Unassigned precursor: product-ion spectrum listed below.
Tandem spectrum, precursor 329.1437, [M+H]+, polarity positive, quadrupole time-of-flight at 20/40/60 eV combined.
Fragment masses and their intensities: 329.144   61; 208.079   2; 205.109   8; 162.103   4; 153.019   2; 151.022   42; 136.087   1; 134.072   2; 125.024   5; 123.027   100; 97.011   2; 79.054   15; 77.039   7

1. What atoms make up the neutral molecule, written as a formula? C17H20N4OS
2. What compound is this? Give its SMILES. O=C(c1sccc1C1CC1)N1CCCN(c2cccnn2)CC1
